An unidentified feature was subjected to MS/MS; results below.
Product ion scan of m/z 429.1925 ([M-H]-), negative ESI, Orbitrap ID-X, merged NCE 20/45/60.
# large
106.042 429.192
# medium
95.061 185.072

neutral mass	430.2005
precursor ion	C25H25N4O3-
fragments	185.072 C11H9N2O-, 95.061 C5H7N2-
formula	C25H26N4O3
rdbe	15
groups	amide, methoxy, benzene ring, pyrazole
smiles	COc1ccc(CC(=O)Nc2ccc(-c3nc(Cn4nc(C)cc4C)c(C)o3)cc2)cc1
